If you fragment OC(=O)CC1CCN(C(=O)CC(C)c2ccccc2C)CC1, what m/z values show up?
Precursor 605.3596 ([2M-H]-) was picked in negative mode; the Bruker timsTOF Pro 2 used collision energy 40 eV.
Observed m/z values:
strong (>30%): 302.176 [C18H24NO3-]
medium (5-30%): 142.087 [C7H12NO2-]
weak (<5%): 258.185 [C17H24NO-]
Collision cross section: 255.0
